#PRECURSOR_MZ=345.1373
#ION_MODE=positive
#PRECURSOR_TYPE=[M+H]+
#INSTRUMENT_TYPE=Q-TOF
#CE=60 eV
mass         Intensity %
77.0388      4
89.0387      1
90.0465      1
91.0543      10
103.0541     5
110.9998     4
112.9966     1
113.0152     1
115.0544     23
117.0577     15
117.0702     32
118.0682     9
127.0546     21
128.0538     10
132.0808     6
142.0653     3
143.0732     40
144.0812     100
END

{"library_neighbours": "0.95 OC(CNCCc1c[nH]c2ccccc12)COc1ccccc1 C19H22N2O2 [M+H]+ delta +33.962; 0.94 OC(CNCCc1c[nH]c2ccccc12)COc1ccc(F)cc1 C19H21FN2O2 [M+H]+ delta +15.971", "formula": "C19H21ClN2O2", "diagnostic_ions": "77.0388 = phenyl", "smiles": "OC(CNCCc1c[nH]c2ccccc12)COc1ccc(Cl)cc1", "name": "1-(4-chlorophenoxy)-3-{[2-(1H-indol-3-yl)ethyl]amino}propan-2-ol"}
